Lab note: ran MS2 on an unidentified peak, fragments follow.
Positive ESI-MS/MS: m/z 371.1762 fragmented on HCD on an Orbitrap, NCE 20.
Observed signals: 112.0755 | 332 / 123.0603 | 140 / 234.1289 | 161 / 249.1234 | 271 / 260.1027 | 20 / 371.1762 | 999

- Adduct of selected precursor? [M+H]+
- Annotate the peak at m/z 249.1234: C13H17N2O3+
- Fragment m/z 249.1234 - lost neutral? C8H7F
- Elemental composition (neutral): C21H23FN2O3
- Ring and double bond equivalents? 11
- Annotated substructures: amide; tertiary amine; benzene ring; piperidine; aryl fluoride
- Annotation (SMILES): CC(c1ccccc1F)N1CCC(C(=O)Nc2ccc3c(c2)OCO3)CC1
